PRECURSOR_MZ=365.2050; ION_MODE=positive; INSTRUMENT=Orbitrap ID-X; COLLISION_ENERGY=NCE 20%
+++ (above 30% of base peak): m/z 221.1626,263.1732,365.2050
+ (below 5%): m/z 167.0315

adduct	[M+Na]+
neutral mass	342.2155
formula	C17H30N2O5
fragments	263.1732 C13H24N2NaO2+, 221.1626 C11H22N2NaO+, 167.0315 C6H8NaO4+
class	Organoheterocyclic compounds > Epoxides > Oxirane carboxylic acids and derivatives
groups	ester; amide; epoxide
smiles	CCOC(=O)C1OC1C(=O)NC(CC(C)C)C(=O)NCCC(C)C
name	Aloxistatin
